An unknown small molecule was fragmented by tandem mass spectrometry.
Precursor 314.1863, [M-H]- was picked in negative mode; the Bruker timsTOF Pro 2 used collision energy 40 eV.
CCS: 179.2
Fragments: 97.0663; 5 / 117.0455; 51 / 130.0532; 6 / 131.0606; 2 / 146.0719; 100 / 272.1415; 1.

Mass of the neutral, [M-H]- basis: 314.1863 + 1.0073 = 315.1936 Da
19 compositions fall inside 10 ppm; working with C18H25N3O2 (-3.5 ppm; RDBE 8).
Major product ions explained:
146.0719 C8H8N3-, loss of C10H16O2
130.0532 C8H6N2-, loss of C10H18NO2
117.0455 C7H5N2-, loss of C11H19NO2
97.0663 C6H9O-, loss of C12H15N3O
Give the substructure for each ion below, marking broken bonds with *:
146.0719 *NCc1nc2ccccc2n1*
130.0532 *Cc1nc2ccccc2n1*
117.0455 *c1nc2ccccc2n1*
97.0663 *C(C)(O)C1CCC1
We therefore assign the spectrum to CC(C)n1c(CNC(=O)C(C)(O)C2CCC2)nc2ccccc21, a compound of formula C18H25N3O2.
